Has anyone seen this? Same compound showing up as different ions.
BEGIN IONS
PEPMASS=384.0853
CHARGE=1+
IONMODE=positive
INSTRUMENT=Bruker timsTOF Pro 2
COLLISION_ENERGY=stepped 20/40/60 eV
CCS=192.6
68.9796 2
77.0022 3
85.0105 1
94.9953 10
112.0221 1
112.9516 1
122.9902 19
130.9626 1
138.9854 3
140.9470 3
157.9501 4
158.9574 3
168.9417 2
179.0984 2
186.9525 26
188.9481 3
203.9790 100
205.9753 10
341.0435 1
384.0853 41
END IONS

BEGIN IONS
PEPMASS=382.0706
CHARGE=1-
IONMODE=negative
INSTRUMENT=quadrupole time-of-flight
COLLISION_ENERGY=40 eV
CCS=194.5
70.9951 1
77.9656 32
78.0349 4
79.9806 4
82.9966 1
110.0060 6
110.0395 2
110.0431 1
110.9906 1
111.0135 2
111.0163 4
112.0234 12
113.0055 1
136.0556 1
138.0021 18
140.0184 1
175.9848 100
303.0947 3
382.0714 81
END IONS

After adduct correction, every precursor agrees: 383.0780 from 384.0853 as [M+H]+; 383.0779 from 382.0706 as [M-H]-.
{"formula": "C16H18FN3O3S2", "fragments": "from the [M-H]- precursor, 175.9848 C5H6NO2S2-; 138.0021 C6H4NOS-; 110.0060 C5H4NS-; 79.9806 H2NO2S-; 77.9656 NO2S-", "smiles": "c1ccc(N2CCN(C(=O)c3sc(S(N)(=O)=O)cc3C)CC2)c(F)c1"}
